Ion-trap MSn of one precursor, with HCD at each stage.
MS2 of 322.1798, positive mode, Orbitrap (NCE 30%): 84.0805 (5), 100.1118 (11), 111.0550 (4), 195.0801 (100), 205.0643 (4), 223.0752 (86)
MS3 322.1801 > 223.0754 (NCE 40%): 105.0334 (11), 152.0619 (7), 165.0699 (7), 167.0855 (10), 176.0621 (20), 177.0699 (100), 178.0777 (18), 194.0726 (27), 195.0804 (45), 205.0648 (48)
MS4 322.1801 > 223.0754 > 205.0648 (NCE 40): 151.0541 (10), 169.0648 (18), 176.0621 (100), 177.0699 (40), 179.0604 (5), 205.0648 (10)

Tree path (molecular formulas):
C21H24NO2+ -(C6H13N)-> C15H11O2+ -(H2O)-> C15H9O+
- Ionization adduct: [M+H]+
- Identify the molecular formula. C21H23NO2
- Can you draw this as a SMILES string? c1(CC2(O)c3ccccc3C(=O)N2C2CCCCC2)ccccc1
